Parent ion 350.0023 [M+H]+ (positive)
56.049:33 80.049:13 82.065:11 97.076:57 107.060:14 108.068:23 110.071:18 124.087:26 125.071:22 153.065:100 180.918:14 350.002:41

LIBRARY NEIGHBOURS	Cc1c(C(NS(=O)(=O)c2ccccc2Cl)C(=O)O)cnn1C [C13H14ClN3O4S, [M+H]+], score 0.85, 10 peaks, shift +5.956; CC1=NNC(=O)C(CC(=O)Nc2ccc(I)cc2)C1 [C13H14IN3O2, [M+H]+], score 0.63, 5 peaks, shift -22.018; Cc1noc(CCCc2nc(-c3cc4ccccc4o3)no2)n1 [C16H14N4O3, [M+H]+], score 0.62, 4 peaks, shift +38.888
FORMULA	C11H12ClN3O4S2
GROUPS	carboxylic acid; sulfonamide; thiophene; pyrazole; aryl chloride
SMILES	Clc1ccc(S(=O)(=O)NC(C(=O)O)c2cnn(C)c2C)s1
NAME	2-(5-chlorothiophene-2-sulfonamido)-2-(1,5-dimethyl-1H-pyrazol-4-yl)acetic acid
INSTRUMENT	Orbitrap ID-X
COLLISION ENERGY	merged NCE 20/30/60
